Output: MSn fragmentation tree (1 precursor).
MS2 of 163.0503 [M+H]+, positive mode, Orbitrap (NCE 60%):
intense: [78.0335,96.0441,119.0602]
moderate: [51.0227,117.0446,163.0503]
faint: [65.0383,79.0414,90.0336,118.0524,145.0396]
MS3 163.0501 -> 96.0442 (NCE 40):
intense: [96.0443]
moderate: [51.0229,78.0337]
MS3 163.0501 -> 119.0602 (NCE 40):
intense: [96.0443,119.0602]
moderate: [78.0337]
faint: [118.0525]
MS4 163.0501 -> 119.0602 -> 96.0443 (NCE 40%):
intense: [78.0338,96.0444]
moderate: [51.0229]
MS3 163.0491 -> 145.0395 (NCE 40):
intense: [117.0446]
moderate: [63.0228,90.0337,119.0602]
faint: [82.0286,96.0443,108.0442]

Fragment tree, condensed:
C8H7N2O2+ -(CO2)-> C7H7N2+
C8H7N2O2+ -(H2O)-> C8H5N2O+
Q: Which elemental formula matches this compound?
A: C8H6N2O2
Q: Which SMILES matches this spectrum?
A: c1cnc2cccc(C(=O)O)n12
